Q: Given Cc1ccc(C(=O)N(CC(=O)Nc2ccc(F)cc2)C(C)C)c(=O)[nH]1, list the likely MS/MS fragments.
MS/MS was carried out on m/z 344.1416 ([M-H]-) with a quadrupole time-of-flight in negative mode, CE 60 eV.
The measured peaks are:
strong (>30%): 110.042 [C6H5FN-]
medium (5-30%): 107.039 108.046
weak (<5%): 90.034 [C6H4N-] 116.071 135.034 209.110 [C11H14FN2O-]
CCS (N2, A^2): 182.2
